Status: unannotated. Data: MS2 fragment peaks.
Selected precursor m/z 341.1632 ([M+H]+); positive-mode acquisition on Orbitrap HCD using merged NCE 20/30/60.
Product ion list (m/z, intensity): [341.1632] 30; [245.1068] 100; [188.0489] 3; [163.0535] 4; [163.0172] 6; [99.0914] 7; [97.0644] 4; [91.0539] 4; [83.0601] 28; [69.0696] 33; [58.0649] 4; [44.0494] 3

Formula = C15H24N4O3S
Smiles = Cn1cnc(S(=O)(=O)N2CCCN(C(=O)C3CCCC3)CC2)c1
